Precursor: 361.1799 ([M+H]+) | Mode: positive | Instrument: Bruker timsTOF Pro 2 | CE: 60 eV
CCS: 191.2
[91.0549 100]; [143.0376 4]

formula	C19H25ClN4O
precursor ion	C19H26ClN4O+
rdbe	9
groups	amide, tertiary amine, benzene ring, piperidine, pyrazole, aryl chloride
smiles	C1CN(Cc2ccccc2)CCC1NC(=O)Cn1nc(C)c(Cl)c1C
